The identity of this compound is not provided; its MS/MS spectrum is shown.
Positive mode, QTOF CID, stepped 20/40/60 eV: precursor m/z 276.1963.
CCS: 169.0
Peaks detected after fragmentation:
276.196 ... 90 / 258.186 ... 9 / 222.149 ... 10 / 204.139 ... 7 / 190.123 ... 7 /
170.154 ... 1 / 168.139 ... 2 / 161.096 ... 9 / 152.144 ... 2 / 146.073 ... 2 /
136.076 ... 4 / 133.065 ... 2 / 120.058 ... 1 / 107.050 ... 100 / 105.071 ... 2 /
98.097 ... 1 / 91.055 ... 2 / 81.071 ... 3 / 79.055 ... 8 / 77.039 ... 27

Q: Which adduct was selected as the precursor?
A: [M+H]+
Q: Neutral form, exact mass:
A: 275.1885
Q: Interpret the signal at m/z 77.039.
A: C6H5+
Q: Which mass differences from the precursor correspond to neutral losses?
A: H2O (water) to 258.186
Q: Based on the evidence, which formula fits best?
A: C17H25NO2
Q: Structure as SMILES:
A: Oc1cccc(CN(CC2CC2)CC(O)C2CCC2)c1
